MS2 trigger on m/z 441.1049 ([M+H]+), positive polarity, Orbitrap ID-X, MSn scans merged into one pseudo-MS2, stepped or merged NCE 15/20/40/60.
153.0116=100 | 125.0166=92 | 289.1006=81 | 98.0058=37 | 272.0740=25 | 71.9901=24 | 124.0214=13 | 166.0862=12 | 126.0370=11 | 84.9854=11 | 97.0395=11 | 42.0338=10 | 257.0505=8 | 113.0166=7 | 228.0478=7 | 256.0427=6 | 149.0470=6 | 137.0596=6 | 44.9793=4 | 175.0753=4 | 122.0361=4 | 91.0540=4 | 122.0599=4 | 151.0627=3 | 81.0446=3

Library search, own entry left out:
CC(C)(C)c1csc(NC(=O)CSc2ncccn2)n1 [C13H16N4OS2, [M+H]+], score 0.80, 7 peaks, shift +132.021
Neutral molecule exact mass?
440.0977
Formula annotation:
C21H20N4O3S2
Looking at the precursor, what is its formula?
C21H21N4O3S2+
Please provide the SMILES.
COc1cccc(C2CC(c3cccs3)=NN2C(=O)CSc2ncccn2)c1OC
